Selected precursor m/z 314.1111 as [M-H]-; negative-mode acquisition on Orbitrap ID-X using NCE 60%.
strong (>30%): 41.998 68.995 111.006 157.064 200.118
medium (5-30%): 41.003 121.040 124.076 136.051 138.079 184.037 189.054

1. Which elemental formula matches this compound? C14H16F3N3O2
2. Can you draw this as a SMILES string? CC(C)CC1=NN(C(=O)c2ccncc2)C(O)(C(F)(F)F)C1
